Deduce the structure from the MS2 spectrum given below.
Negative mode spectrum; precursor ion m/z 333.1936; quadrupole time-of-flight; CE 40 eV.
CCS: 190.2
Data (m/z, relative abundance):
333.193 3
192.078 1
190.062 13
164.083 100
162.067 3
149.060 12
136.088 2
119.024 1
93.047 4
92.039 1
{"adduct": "[M-H]-", "formula": "C17H26N4O3", "smiles": "CC(C)CC1COCCN1C(=O)Nc1ccnc(C(=O)N(C)C)c1"}
